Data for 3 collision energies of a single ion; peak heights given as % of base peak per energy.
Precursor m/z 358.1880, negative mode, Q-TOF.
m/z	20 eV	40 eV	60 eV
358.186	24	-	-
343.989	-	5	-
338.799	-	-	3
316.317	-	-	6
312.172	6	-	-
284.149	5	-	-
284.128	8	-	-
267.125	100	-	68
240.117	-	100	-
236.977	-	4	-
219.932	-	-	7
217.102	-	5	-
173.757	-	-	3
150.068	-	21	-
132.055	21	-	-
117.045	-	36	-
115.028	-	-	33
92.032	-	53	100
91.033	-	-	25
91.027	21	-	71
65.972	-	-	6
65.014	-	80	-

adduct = [M-H]-
fragments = 150.068 C7H8N3O-, 132.055 C7H6N3-, 117.045 C7H5N2-, 65.014 C3HN2-
formula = C18H25N5O3
smiles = N1(C(=O)c2cc(C3CCCCC3)n[nH]2)CC(OC)CC1c1nnc(C)o1
